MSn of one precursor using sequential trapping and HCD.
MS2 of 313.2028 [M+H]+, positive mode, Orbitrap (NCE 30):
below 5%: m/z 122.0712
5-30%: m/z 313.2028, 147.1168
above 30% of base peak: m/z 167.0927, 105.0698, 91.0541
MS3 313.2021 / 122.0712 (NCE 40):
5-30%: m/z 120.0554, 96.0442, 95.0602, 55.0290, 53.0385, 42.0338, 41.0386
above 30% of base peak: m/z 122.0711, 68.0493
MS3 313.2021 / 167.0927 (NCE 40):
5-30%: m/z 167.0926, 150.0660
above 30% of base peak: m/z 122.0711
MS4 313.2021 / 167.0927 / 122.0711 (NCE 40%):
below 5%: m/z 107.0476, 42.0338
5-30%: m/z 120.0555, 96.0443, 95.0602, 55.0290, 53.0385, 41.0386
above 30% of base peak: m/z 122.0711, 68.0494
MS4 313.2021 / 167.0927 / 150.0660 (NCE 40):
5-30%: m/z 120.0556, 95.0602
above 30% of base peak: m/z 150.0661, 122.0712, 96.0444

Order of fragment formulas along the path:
C18H25N4O+, minus C12H17NO gives C6H8N3+
C18H25N4O+, minus C11H14 gives C7H11N4O+, minus CH3NO gives C6H8N3+
C18H25N4O+, minus C11H14 gives C7H11N4O+, minus H3N gives C7H8N3O+
FORMULA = C18H24N4O
SMILES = CC(C)CC(NC(=O)C1CCn2ncnc2C1)c1ccccc1
